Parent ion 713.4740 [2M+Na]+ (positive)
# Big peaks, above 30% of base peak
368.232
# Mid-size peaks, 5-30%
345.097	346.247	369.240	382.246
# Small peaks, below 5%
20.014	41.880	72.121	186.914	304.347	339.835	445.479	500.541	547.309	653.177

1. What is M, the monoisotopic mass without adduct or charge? 345.2416
2. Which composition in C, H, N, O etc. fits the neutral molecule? C20H31N3O2
3. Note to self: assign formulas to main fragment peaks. 368.232 C20H31N3NaO2+
4. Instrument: Bruker timsTOF Pro 2
5. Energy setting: 40 eV
6. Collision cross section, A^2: 266.8
